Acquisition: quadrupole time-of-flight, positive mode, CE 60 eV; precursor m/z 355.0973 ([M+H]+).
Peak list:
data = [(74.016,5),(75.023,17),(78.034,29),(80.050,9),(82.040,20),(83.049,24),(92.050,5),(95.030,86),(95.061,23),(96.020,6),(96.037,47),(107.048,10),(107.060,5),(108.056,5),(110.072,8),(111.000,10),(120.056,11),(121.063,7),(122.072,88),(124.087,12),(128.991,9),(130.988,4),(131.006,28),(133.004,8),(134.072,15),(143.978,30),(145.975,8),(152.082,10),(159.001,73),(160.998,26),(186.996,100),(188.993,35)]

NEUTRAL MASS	354.0895
FRAGMENTS	186.996 C8H5ClFO2+; 159.001 C7H5ClFO+; 96.037 C6H5F+; 95.030 C6H4F+; 78.034 C5H4N+
FORMULA	C15H16ClFN4O3
GROUPS	amide; methoxy; benzene ring; aryl fluoride; aryl chloride
SMILES	COc1cc(Cl)c(F)c(C(=O)NCC2CCOC2c2ncn[nH]2)c1
